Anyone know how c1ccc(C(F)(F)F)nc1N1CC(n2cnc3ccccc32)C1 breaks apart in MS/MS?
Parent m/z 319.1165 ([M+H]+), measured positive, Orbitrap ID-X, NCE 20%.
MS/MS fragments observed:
peaks = {145.0760: (4, "C9H9N2+"), 191.0426: 4, 201.0633: (75, "C9H8F3N2+"), 319.1163: (100, "C16H14F3N4+")}
